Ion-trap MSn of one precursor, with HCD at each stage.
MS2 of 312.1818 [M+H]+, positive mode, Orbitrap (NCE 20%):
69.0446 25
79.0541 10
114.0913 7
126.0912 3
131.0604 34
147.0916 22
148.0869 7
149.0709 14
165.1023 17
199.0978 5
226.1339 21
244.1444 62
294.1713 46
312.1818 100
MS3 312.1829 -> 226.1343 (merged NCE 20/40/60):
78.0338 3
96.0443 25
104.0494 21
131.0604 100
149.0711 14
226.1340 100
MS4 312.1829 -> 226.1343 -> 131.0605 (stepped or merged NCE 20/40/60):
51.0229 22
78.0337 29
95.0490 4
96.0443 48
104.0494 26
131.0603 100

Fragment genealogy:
C17H22N5O+ -(C3H6N2O)-> C14H16N3+ -(C6H9N)-> C8H7N2+
State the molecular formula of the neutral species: C17H21N5O. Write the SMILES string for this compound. OC1CC(Cn2cccn2)CC1NCc1cc2ccccn2n1.
